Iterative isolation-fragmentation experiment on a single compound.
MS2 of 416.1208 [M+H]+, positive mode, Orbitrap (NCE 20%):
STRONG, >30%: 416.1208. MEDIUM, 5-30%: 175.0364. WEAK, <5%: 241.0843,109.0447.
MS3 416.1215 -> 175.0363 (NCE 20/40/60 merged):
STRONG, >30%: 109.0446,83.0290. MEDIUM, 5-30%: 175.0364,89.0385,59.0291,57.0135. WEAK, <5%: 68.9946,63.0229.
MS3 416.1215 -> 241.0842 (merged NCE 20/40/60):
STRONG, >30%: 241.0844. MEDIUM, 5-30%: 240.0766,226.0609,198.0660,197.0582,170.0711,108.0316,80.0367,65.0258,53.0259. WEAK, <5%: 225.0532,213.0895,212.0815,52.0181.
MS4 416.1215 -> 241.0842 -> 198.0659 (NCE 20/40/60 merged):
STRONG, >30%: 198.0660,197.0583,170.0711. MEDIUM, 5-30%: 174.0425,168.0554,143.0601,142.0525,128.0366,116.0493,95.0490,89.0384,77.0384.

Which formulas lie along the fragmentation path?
C21H17F3N3O3+ -(C13H11N3O2)-> C8H6F3O+
1. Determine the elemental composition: C21H16F3N3O3
2. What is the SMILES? c1(-c2cc3c(=O)n(Cc4ccccc4OC(F)(F)F)ccn3n2)cccc(OC)c1
